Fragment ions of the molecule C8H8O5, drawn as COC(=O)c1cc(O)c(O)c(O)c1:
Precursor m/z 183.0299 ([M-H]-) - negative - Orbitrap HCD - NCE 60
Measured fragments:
78.0106:44 95.0135:4 106.0056:11 111.0083:7 123.0083:8 124.0161:100 127.0033:4 136.9878:4 139.0034:10 140.0111:13
